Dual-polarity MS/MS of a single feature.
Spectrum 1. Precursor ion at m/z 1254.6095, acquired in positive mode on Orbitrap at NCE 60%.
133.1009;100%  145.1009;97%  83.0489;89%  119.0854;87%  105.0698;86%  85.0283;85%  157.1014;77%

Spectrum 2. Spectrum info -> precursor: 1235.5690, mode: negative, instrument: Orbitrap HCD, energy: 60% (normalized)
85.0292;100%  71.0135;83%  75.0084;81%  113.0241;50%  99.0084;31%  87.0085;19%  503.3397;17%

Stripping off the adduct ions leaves 1236.5757 from 1254.6095 as [M+NH4]+; 1236.5763 from 1235.5690 as [M-H]-.
{"formula": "C58H92O28", "fragments": "from the [M-H]- precursor, 113.0241 C5H5O3-, 99.0084 C4H3O3-, 85.0292 C4H5O2-, 75.0084 C2H3O3-, 71.0135 C3H3O2-", "class": "Terpene glycosides", "smiles": "CC1OC(OC2C(O)COC(OC3C(C)OC(OC4C(OC(=O)C56CCC(C)(C)CC5C5=CCC7C8(C)CC(O)C(OC9OC(C(=O)O)C(O)C(O)C9O)C(C)(CO)C8C(O)CC7(C)C5(C)CC6)OCC(O)C4O)C(O)C3O)C2O)C(O)C(O)C1O", "name": "Butyroside C"}
